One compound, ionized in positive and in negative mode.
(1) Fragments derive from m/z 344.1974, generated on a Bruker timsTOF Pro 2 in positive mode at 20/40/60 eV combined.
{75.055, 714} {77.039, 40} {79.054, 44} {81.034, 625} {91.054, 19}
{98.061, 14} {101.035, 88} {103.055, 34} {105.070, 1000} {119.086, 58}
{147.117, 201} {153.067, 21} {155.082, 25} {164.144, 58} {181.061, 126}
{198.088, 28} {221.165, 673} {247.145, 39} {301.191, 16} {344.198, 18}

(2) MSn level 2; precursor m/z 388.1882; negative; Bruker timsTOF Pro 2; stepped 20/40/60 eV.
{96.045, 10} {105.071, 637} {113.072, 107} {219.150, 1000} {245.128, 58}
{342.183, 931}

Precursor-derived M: 343.1901 from 344.1974 as [M+H]+, 343.1900 from 388.1882 as [M+HCOO]-.
Suggest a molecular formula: C19H25N3O3
Fragment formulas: from the [M+HCOO]- precursor, 342.183 C19H24N3O3-; 245.128 C14H17N2O2-; 219.150 C13H19N2O-; 113.072 C5H9N2O-; 105.071 C8H9-
Q: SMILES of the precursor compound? N(CC(=O)NC(C)(C)Cc1ccccc1C)C(=O)NCc1ccco1
